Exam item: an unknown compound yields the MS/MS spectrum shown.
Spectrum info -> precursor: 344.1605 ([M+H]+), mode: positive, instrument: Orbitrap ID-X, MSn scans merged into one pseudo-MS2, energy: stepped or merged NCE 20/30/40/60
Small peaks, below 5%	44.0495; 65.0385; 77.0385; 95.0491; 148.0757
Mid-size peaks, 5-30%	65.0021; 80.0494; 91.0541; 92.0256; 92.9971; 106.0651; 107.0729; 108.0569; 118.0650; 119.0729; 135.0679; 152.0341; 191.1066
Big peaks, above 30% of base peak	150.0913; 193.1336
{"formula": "C18H21N3O4", "smiles": "N1(c2cccc(OC)c2)CCN(C(=O)c2c[nH]c(=O)cc2OC)CC1"}
